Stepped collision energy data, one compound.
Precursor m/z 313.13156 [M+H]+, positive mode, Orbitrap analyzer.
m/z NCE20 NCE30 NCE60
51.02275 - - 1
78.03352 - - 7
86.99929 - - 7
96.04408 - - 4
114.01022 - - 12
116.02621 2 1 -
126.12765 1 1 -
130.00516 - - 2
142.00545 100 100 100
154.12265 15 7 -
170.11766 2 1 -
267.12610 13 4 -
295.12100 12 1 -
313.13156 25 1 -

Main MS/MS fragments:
295.12100 C15H20ClN2O2+; 267.12610 C14H20ClN2O+; 154.12265 C9H16NO+; 142.00545 C6H5ClNO+; 114.01022 C5H5ClN+
Neutral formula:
C15H21ClN2O3
Suggested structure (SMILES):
Cn1cc(Cl)cc1C(=O)N1CCCC(C(C)(C)C(=O)O)C1
